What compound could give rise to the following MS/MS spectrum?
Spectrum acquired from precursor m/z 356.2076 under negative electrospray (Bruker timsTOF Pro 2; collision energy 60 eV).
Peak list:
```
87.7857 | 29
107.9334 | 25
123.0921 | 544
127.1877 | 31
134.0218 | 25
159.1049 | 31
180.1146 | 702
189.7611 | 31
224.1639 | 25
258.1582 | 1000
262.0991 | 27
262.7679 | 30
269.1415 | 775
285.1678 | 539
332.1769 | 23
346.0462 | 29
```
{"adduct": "[M-H]-", "precursor_ion": "C19H26N5O2-", "formula": "C19H27N5O2", "smiles": "n1nc(C23CCCC2CN(C(=O)c2[nH]cnc2C(C)(C)C)C3)oc1CC"}
